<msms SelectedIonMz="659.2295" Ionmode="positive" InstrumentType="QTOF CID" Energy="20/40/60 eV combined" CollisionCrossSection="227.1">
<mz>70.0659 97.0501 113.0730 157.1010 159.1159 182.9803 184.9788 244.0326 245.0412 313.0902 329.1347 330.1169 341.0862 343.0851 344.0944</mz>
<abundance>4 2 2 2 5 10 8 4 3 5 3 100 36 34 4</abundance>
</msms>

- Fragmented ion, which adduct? [2M+H]+
- Formula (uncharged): C13H14F3N5O2
- Any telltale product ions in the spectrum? 70.0659 = pyrrolinium (proline/pyrrolidine immonium)
- Structure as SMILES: NC1CCN(C(=O)c2cc(Cn3ccc(C(F)(F)F)n3)on2)C1
